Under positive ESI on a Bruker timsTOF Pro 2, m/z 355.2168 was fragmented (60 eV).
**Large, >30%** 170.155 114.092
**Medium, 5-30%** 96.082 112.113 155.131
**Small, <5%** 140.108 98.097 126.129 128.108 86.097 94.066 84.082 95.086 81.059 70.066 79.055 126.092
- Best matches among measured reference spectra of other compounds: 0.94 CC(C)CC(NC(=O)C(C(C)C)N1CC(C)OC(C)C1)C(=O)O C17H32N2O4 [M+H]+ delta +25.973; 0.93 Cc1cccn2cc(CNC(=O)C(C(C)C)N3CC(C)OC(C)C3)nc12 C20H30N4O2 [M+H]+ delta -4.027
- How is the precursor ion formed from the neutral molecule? [M+H]+
- Exact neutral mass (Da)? 354.2089
- Proposed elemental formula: C17H30N4O2S
- Note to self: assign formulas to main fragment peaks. 170.155 C10H20NO+, 114.092 C6H12NO+, 96.082 C6H10N+
- Structural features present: amide, tertiary amine, morpholine
- Write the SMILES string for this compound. CC1CN(C(C(=O)Nc2nnc(C(C)(C)C)s2)C(C)C)CC(C)O1
